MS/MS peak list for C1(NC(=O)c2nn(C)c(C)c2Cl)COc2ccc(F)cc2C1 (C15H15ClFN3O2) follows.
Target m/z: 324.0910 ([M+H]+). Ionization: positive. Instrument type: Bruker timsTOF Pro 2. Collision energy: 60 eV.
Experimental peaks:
mass | Relative (%) | ion
----- | ----- | -----
157.017 | 100 | C6H6ClN2O+
87.996 | 16 | 
103.055 | 12 | C8H7+
77.039 | 7 | 
123.061 | 3 | C8H8F+
